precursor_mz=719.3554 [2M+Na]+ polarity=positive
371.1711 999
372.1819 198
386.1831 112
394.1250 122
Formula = C22H24N2O2
Rdbe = 12
Name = N-methyl-N-phenyl-1-(2-phenylcyclopropanecarbonyl)pyrrolidine-3-carboxamide
Smiles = CN(C(=O)C1CCN(C(=O)C2CC2c2ccccc2)C1)c1ccccc1
Instrument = Bruker timsTOF Pro 2
Collision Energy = 60 eV
Ccs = 266.8
